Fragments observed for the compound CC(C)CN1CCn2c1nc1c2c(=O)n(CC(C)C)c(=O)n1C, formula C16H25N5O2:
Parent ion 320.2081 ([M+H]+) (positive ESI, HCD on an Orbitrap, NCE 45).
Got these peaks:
BIG PEAKS (> 30 %) at m/z 193.145 [C10H17N4+]; 221.139 [C11H17N4O+]; 264.145 [C12H18N5O2+].
MID-SIZE PEAKS (5–30 %) at m/z 125.107; 137.082; 206.116 [C10H14N4O+]; 208.083 [C8H10N5O2+]; 320.208 [C16H26N5O2+].
SMALL PEAKS (≤ 5 %) at m/z 152.118; 165.077 [C7H9N4O+].
